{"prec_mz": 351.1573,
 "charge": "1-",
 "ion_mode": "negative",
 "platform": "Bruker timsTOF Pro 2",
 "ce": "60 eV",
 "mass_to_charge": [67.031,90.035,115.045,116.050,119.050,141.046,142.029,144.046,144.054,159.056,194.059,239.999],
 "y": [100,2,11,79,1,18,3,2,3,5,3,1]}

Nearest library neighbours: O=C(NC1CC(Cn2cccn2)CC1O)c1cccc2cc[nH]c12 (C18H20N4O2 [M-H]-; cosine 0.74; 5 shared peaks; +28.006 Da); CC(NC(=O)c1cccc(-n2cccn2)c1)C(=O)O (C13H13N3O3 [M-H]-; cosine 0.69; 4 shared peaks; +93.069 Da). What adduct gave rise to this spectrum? [M-H]-. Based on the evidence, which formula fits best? C18H20N6O2. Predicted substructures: amide, alcohol, benzene ring, imidazole. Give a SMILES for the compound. O=C(NC1CC(Cn2ccnc2)CC1O)c1ccc(-n2ccnn2)cc1. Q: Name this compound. rac-N-[(1R,2R)-2-hydroxy-4-[(1H-imidazol-1-yl)methyl]cyclopentyl]-4-(1H-1,2,3-triazol-1-yl)benzamide.
